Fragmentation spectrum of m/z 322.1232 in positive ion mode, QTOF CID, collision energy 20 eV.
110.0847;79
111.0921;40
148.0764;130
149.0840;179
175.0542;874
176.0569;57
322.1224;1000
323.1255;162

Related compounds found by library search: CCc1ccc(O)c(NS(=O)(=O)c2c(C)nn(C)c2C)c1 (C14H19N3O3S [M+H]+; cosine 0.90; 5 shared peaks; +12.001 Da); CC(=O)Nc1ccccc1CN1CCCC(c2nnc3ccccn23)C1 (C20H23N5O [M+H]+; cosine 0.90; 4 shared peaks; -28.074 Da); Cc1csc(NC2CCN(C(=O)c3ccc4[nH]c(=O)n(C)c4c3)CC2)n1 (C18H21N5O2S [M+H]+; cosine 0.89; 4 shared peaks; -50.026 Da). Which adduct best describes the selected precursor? [M+H]+. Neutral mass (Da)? 321.1147. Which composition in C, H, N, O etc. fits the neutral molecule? C15H19N3O3S. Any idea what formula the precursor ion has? C15H20N3O3S+. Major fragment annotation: 149.0840 C9H11NO+; 148.0764 C9H10NO+; 111.0921 C6H11N2+; 110.0847 C6H10N2+. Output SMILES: Cc1nn(C)c(C)c1S(=O)(=O)N1CC(C)Oc2ccccc21. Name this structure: 2-methyl-4-[(1,3,5-trimethyl-1H-pyrazol-4-yl)sulfonyl]-3,4-dihydro-2H-1,4-benzoxazine.
